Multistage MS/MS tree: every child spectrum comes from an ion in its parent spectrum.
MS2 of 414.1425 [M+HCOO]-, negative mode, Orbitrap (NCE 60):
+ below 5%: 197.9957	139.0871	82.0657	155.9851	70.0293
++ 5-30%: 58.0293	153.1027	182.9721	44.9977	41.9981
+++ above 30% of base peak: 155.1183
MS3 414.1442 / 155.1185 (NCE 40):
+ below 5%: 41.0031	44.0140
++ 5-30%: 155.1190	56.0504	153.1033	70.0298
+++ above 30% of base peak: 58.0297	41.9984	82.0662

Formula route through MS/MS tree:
C18H25ClN3O6-, minus C10H10ClNO5 gives C8H15N2O-
FORMULA	C17H24ClN3O4
SMILES	COc1cc(NC(=O)N2CCCC(CNC(C)=O)C2)c(OC)cc1Cl
